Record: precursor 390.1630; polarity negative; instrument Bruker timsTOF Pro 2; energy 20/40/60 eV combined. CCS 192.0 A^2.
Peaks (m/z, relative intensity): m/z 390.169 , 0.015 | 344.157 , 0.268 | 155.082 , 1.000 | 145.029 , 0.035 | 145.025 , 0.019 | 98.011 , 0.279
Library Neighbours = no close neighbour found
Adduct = [M+HCOO]-
Neutral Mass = 345.1664
Formula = C16H22F3N3O2
Fragments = 344.157 C16H21F3N3O2-, 155.082 C7H11N2O2-, 98.011 C3H2N2O2-
Neutral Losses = CH2O2 (formic acid from the adduct) to 344.157
Groups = amide; urea; benzene ring; trifluoromethyl
Smiles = CN(Cc1ccccc1C(F)(F)F)C(=O)C(NC(N)=O)C(C)(C)C
Name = 2-(carbamoylamino)-N,3,3-trimethyl-N-{[2-(trifluoromethyl)phenyl]methyl}butanamide
